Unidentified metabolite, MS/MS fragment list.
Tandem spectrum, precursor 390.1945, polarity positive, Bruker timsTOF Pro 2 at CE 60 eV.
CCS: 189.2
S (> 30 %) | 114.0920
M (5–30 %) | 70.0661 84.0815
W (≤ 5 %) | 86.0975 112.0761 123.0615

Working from [M+H]+: M = 390.1945 - 1.0073 = 389.1872 Da.
79 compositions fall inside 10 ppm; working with C19H24FN5O3 (+2.3 ppm; RDBE 10).
Sub-formulas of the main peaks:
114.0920 C6H12NO+, loss of C13H13FN4O2
86.0975 C5H12N+, loss of C14H13FN4O3
84.0815 C5H10N+, loss of C14H15FN4O3
70.0661 C4H8N+, loss of C15H17FN4O3
The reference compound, O=C(Nc1ccn(CCN2CCOCC2)n1)N1CCOc2cc(F)ccc2C1, has the formula C19H24FN5O3.
